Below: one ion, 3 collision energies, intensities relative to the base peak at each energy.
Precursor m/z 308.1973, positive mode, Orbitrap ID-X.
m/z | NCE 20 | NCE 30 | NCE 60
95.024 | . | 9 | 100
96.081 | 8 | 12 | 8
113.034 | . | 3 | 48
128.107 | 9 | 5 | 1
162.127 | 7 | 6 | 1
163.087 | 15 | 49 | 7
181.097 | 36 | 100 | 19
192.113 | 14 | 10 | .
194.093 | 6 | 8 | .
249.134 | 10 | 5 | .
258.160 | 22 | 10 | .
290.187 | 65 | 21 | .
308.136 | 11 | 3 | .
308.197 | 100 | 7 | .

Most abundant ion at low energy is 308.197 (C16H26N3O3+); at high energy it is 95.024 (C4H3N2O+).
Question: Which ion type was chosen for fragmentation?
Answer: [M+H]+
Question: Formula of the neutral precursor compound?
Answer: C16H25N3O3
Question: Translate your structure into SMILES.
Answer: COCC1(O)CCN(C(=O)c2ccn(C3CCCC3)n2)CC1
